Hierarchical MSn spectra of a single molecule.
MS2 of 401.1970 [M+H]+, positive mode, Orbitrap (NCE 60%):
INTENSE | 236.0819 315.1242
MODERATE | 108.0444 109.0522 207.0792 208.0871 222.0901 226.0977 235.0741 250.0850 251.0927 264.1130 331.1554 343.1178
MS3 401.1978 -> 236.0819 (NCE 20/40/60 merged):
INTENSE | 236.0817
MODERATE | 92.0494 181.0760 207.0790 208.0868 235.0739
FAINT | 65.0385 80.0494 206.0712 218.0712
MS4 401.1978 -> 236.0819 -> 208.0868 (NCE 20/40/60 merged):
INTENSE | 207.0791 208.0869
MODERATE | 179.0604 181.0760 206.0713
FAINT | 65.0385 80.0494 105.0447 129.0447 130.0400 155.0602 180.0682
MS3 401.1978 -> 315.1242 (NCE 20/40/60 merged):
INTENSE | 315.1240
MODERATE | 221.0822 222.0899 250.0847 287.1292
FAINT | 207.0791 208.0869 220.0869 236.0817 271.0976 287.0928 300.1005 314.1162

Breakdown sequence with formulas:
C24H25N4O2+ -(C10H15NO)-> C14H10N3O+ -(CO)-> C13H10N3+
C24H25N4O2+ -(C5H10O)-> C19H15N4O+
Question: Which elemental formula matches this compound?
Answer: C24H24N4O2
Question: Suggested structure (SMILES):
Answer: CCOc1ccc(Nc2nc3ccccc3nc2Nc2ccc(OCC)cc2)cc1
